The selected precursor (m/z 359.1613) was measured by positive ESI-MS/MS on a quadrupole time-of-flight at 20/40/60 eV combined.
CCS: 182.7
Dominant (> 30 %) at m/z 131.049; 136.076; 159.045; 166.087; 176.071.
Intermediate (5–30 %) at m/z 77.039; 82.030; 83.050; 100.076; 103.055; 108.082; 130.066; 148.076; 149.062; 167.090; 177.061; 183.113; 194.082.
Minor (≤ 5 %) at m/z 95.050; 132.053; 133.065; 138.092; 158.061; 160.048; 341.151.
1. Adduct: [M+H]+
2. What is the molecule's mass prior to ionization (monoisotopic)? 358.1529
3. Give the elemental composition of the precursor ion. C19H23N2O5+
4. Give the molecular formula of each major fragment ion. 176.071 C10H10NO2+; 166.087 C9H12NO2+; 131.049 C9H7O+
5. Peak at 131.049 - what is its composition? C9H7O+
6. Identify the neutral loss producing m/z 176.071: C9H13NO3
7. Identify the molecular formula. C19H22N2O5
8. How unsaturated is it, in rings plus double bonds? 10
9. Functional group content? carboxylic acid; amide; benzene ring
10. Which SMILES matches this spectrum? c1(C2(NC(=O)CCc3ccccc3C(=O)O)CCOCC2)cc(C)no1
